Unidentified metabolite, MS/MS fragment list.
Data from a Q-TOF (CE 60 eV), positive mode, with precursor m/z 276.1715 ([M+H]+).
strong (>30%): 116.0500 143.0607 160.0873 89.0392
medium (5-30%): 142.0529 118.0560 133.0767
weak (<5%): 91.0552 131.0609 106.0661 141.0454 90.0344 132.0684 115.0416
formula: C15H21N3O2
smiles: COCC(C)(CCO)Nc1ncnc2c(C)cccc12
